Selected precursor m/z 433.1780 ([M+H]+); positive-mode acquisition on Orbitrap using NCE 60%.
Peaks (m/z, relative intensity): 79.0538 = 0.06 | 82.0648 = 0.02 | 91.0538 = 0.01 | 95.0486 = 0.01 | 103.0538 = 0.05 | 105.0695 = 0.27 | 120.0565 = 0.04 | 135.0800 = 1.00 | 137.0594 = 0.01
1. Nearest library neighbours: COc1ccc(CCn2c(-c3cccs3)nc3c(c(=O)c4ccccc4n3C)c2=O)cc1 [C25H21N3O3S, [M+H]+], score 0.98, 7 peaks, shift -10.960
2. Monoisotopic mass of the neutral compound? 432.1719
3. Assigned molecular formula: C22H28N2O5S
4. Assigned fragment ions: 135.0800 C9H11O+, 105.0695 C8H9+, 79.0538 C6H7+
5. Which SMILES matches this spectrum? COc1ccc(CCS(=O)(=O)NCC2CCN(C(=O)Oc3ccccc3)CC2)cc1
